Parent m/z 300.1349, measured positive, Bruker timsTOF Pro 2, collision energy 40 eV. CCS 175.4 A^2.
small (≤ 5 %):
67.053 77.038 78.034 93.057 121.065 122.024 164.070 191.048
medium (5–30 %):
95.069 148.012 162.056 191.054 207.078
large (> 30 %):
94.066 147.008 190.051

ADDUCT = [M+H]+
NEUTRAL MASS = 299.1270
PRECURSOR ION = C16H18N3O3+
DIAGNOSTIC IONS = 77.038 = phenyl
FORMULA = C16H17N3O3
RDBE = 10
GROUPS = amide; lactam; benzene ring
SMILES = O=C(NCCc1ccc[nH]1)c1ccc2c(c1)C(=O)NCCO2
